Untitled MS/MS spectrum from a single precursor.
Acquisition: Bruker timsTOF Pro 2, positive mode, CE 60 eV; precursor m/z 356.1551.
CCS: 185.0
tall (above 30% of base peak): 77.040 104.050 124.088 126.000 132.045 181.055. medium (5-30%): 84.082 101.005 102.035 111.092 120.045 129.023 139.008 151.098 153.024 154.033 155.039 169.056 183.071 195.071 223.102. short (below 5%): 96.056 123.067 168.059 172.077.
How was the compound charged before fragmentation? [M+H]+. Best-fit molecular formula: C18H21N5OS. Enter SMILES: c1ccc2oc(CSc3nnc(N4CCCCC4)n3C3CC3)nc2c1. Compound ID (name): 2-({[4-cyclopropyl-5-(piperidin-1-yl)-4H-1,2,4-triazol-3-yl]sulfanyl}methyl)-1,3-benzoxazole.
